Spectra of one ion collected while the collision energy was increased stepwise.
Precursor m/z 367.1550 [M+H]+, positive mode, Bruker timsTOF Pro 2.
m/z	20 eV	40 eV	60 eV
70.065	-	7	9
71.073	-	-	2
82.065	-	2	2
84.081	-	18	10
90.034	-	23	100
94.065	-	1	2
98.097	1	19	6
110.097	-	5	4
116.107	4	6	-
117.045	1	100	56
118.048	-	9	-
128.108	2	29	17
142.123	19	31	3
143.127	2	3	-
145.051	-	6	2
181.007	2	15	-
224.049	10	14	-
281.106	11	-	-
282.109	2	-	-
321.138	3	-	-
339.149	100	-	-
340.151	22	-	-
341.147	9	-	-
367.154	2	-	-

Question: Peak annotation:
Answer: 142.123 C8H16NO+; 128.108 C7H14NO+; 98.097 C6H12N+; 84.081 C5H10N+
Question: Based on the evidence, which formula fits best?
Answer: C15H22N6O3S
Question: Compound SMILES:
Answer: CC1CN(CCNS(=O)(=O)c2cccc(-n3cnnn3)c2)CC(C)O1
